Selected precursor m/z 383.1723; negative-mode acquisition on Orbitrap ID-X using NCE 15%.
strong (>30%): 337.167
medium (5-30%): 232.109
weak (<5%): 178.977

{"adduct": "[M+HCOO]-", "formula": "C19H22N4O2", "smiles": "O=C(Nc1cc(C2CCCC2)[nH]n1)C1CC(=O)N(c2ccccc2)C1"}
